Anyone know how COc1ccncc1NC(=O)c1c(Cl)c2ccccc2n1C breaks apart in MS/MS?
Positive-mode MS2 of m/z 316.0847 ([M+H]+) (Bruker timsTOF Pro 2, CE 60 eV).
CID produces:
strong (>30%): 123.0003 136.0274
medium (5-30%): 151.0510 [C7H7N2O2+] 164.0268 [C9H7ClN+] 108.0324 131.0735 [C9H9N+] 192.0221 [C10H7ClNO+] 94.0295 [C5H4NO+] 123.0559 [C6H7N2O+] 130.0660 [C9H8N+]
weak (<5%): 95.0610 [C5H7N2+] 80.0379 [C4H4N2+]
